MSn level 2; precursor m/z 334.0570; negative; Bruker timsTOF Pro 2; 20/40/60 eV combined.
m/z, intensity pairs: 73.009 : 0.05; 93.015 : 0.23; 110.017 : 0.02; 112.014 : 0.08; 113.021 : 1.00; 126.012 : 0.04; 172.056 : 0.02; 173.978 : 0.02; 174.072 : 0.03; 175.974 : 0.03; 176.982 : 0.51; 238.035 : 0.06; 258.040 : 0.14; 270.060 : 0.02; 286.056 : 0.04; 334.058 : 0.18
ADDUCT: [M-H]-
NEUTRAL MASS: 335.0639
PRECURSOR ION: C13H14F2NO5S-
FRAGMENTS: 258.040 C11H10F2NO2S-, 176.982 C6H3F2O2S-, 113.021 C6H3F2-, 112.014 C6H2F2-, 93.015 C6H2F-
FORMULA: C13H15F2NO5S
RDBE: 6
GROUPS: carboxylic acid, methoxy, sulfonamide, benzene ring, pyrrolidine, aryl fluoride
NAME: 1-(2,3-difluorobenzenesulfonyl)-2-(methoxymethyl)pyrrolidine-2-carboxylic acid
SMILES: COCC1(C(=O)O)CCCN1S(=O)(=O)c1cccc(F)c1F
